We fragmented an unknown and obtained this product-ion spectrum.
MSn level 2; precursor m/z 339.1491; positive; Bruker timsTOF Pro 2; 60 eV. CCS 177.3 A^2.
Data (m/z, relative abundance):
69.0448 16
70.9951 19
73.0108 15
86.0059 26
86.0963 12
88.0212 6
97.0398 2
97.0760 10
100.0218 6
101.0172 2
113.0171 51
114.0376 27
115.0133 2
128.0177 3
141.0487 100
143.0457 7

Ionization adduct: [M+H]+. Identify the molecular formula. C15H22N4O3S. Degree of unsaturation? 7. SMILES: CCCC1(C)NC(=O)N(Cc2csc(N(CC)C(C)=O)n2)C1=O.
